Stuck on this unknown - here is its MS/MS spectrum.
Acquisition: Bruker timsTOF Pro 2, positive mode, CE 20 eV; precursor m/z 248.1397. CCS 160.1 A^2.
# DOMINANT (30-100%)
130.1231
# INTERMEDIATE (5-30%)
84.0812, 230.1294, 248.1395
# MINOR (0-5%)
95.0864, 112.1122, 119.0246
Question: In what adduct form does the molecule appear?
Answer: [M+H]+
Question: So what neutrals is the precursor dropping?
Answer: H2O (water) to 230.1294
Question: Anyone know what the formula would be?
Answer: C13H17N3O2
Question: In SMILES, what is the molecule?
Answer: [nH]1cc(C#N)cc1C(=O)N1CCCCC1CCO
Question: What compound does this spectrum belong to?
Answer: 5-[2-(2-hydroxyethyl)piperidine-1-carbonyl]-1H-pyrrole-3-carbonitrile
